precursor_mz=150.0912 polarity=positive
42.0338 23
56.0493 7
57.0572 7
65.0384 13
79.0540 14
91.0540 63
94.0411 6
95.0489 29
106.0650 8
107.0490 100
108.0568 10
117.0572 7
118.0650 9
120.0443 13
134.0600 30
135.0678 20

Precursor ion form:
[M+H-H2O]+
Mass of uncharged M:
167.0946
Chemical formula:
C9H13NO2
What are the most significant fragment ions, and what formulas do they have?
134.0600 C8H8NO+; 107.0490 C7H7O+; 95.0489 C6H7O+; 91.0540 C7H7+; 42.0338 C2H4N+
Any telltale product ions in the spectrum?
91.0540 = benzyl/tropylium
Compound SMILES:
CNCC(O)c1ccc(O)cc1
Give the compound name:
(-)-Synephrine
Identify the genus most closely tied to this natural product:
Citrus
MS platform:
Orbitrap ID-X
Which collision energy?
60% (normalized)
